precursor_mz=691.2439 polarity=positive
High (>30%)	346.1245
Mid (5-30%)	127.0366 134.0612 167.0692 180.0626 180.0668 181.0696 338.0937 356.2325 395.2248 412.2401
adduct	[2M+H]+
formula	C19H17F2NO3
fragments	346.1245 C19H18F2NO3+
smiles	O=C(O)Cc1cccc(C(=O)NC2(c3c(F)cccc3F)CCC2)c1
instrument	Bruker timsTOF Pro 2
collision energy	20/40/60 eV combined
ccs	255.7
